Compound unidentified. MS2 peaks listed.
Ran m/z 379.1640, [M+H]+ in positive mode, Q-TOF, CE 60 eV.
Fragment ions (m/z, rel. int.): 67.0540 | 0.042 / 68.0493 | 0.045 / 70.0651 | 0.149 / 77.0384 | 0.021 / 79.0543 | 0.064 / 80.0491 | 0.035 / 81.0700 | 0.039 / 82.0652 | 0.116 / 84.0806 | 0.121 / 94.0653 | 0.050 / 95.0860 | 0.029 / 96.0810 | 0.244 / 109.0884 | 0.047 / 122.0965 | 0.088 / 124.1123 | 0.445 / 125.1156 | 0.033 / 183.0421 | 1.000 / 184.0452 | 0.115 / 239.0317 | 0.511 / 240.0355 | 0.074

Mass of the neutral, [M+H]+ basis: 379.1640 - 1.0073 = 378.1567 Da
We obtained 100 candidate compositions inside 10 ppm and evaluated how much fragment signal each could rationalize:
C13H21F3N8S +1.4 ppm, 97%
C14H26N4O6S -1.5 ppm, 97%
C15H27N2O7P +3.0 ppm, 97%
C20H21F3N2O2 +3.2 ppm, 97%
C18H18N8O2 +3.8 ppm, 97%
The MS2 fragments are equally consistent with C20H21F3N2O2 and with C18H18N8O2; C20H21F3N2O2 is the formula (+3.2 ppm, RDBE 10).
Observed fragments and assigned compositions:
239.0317 C12H6F3O2+, loss of C8H16N2
183.0421 C10H6F3+, loss of C10H16N2O2
124.1123 C8H14N+, loss of C12H8F3NO2
96.0810 C6H10N+, loss of C14H12F3NO2
84.0806 C5H10N+, loss of C15H12F3NO2; tetrahydropyridinium (piperidine type)
82.0652 C5H8N+, loss of C15H14F3NO2
70.0651 C4H8N+, loss of C16H14F3NO2
Bond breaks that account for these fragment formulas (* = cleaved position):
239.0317 *C(=O)c1ccc(-c2cccc(C(F)(F)F)c2)o1
124.1123 *C1CCN(C2CC2)CC1
Compound: N-(1-cyclopropylpiperidin-4-yl)-5-[3-(trifluoromethyl)phenyl]furan-2-carboxamide. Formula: C20H21F3N2O2. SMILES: O=C(NC1CCN(C2CC2)CC1)c1ccc(-c2cccc(C(F)(F)F)c2)o1.
